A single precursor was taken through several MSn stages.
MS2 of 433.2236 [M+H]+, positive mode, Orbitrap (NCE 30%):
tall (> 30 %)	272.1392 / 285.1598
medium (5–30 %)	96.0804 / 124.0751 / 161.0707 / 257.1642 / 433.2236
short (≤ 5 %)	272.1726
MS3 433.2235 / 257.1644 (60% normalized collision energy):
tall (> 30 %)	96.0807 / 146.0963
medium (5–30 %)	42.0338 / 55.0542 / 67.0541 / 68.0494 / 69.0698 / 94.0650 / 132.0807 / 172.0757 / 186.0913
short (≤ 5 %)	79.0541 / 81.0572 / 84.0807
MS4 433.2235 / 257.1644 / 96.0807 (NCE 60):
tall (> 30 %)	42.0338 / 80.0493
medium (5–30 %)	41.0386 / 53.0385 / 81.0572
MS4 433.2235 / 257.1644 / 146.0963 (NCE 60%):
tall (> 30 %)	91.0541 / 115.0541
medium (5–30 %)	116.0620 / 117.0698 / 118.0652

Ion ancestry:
C25H29N4O3+, minus C9H8N2O2 gives C16H21N2O+, minus C10H11NO gives C6H10N+
C25H29N4O3+, minus C9H8N2O2 gives C16H21N2O+, minus C6H9NO gives C10H12N+
Question: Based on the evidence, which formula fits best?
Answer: C25H28N4O3
Question: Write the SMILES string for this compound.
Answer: COc1ccc(-c2noc(C3CCN(CC(=O)Nc4ccc5c(c4)CCC5)CC3)n2)cc1
